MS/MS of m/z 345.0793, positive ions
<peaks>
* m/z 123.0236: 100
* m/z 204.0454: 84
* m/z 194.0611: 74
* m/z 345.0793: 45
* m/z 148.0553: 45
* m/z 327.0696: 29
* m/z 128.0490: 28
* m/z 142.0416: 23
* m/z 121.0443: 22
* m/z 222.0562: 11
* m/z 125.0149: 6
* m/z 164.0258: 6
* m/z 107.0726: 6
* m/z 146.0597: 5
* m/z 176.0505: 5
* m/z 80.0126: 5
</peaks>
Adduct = [M+H]+
Formula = C18H14ClFN2O2
Precursor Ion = C18H15ClFN2O2+
Fragments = 327.0696 C18H13ClFN2O+; 204.0454 C11H7FNO2+; 164.0258 C9H7ClN+; 148.0553 C9H7FN+; 142.0416 C7H9ClN+; 128.0490 C9H6N+; 125.0149 C7H6Cl+; 107.0726 C7H9N+
Diagnostic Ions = 125.0149 = chlorobenzyl
Groups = amide, benzene ring, aryl fluoride, aryl chloride
Smiles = c1(F)ccc(-c2cc(CC(=O)Nc3cccc(Cl)c3C)no2)cc1
Instrument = Orbitrap ID-X
Collision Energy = stepped or merged NCE 20/30/60
